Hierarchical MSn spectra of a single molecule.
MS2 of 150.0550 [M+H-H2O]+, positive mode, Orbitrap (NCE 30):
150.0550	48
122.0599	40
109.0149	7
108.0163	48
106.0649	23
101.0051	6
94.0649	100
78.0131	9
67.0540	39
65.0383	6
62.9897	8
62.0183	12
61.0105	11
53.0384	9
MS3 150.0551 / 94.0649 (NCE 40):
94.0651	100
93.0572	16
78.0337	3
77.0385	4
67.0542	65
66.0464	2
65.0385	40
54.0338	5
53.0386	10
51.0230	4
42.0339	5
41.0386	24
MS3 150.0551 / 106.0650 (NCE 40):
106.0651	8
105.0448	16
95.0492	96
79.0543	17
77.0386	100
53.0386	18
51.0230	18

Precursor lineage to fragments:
C8H8NO2+, minus C2O2 gives C6H8N+
C8H8NO2+, minus CO2 gives C7H8N+
1. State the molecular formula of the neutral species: C8H9NO3
2. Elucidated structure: Cc1ncc(CO)c(C=O)c1O
3. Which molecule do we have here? pyridoxal
